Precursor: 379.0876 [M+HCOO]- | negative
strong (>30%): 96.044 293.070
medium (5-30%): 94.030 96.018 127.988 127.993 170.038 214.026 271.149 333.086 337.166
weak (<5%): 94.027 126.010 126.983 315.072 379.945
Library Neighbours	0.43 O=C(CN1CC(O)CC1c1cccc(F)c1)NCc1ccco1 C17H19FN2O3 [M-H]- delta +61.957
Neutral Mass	334.0896
Candidate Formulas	C14H17ClF2N2O3 (-0.5 ppm), C11H20F2O7S (-1.1 ppm), C9H21Cl2FN6S (-4.6 ppm), C15H20F2O2S2 (+6.3 ppm), C11H21Cl2FN2O4 (+9.4 ppm); 90 CHNOPSFCl formulas within 10 ppm
Formula	C14H17ClF2N2O3
Rdbe	6
Smiles	CC(C)Oc1ncc(C(=O)N2CCC(O)(C(F)F)C2)cc1Cl
Name	1-[5-chloro-6-(propan-2-yloxy)pyridine-3-carbonyl]-3-(difluoromethyl)pyrrolidin-3-ol
Instrument	Bruker timsTOF Pro 2
Collision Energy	20/40/60 eV combined
Ccs	186.2
